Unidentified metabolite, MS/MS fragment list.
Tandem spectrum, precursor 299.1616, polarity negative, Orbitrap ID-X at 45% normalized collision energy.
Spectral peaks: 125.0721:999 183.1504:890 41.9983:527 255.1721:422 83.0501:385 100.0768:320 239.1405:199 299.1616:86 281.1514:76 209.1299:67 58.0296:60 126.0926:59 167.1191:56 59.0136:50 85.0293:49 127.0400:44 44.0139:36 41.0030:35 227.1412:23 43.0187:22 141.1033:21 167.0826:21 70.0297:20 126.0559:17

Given [M-H]-, one obtains M = 299.1616 + 1.0073 = 300.1689 Da.
12 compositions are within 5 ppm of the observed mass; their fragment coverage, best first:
C14H24N2O5 +1.2 ppm, 100%
C15H20N6O -3.3 ppm, 80%
C12H26F2N2O2S +1.9 ppm, 74%
C8H25N6O4P +4.6 ppm, 44%
C11H25FN2O6 -2.6 ppm, 27%
m/z 255.1721 cannot arise from C15H20N6O, but from C14H24N2O5 it is readily C13H23N2O3-.
The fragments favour C14H24N2O5 (+1.2 ppm; RDBE 4).
Which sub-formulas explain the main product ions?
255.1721 C13H23N2O3-, loss of carbon dioxide (CO2)
183.1504 C10H19N2O-, loss of C4H4O4
125.0721 C6H9N2O-, loss of C8H14O4
83.0501 C5H7O-, loss of C9H16N2O4
41.9983 CNO-, loss of C13H23NO4; cyanate
Structure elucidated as CCOC(=O)N1CCC(NC(=O)CC(C)CC(=O)O)CC1; its formula is C14H24N2O5.
WARNING: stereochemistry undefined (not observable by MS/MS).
